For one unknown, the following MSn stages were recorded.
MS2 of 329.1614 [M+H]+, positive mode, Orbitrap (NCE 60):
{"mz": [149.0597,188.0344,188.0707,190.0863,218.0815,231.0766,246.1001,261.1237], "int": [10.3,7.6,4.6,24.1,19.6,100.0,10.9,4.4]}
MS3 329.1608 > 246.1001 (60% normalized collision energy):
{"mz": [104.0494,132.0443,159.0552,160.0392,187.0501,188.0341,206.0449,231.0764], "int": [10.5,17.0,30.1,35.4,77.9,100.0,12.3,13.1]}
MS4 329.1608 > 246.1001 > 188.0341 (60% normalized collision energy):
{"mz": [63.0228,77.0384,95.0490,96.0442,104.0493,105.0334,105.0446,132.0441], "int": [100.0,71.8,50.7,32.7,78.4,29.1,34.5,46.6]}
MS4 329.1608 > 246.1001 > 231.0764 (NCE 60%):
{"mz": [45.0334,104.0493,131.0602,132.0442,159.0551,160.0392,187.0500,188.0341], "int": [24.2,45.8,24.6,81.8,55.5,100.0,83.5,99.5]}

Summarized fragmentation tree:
C17H21N4O3+ -(C4H7N2)-> C13H14N2O3+ -(CH3)-> C12H11N2O3+
Formula: C17H20N4O3
Smiles: COc1ccc(OC)c2c1cc(C(=O)NCCn1ccnc1)n2C
